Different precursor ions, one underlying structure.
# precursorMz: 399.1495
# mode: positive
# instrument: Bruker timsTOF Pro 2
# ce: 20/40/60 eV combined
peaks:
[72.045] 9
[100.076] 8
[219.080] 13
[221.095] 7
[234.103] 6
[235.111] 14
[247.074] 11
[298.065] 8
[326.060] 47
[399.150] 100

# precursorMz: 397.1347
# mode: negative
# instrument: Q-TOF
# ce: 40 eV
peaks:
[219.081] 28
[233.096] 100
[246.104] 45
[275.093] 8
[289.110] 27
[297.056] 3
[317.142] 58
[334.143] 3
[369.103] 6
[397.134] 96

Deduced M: 398.1422 from 399.1495 as [M+H]+, 398.1420 from 397.1347 as [M-H]-.
Molecular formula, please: C20H22N4O3S
Which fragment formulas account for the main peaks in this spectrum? from the [M+H]+ precursor, 326.060 C16H12N3O3S+; 298.065 C15H12N3O2S+; 100.076 C5H10NO+; 72.045 C3H6NO+
Best-matching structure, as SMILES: CCN(CC)C(=O)c1ccc(Nc2ncnc3ccc(S(C)(=O)=O)cc23)cc1
